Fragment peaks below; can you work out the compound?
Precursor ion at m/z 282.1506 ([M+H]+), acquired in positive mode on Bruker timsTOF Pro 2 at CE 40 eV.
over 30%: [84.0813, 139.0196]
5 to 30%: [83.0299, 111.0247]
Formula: C15H20FNO3
Smiles: CCCOC1CCCN(C(=O)c2cc(F)ccc2O)C1
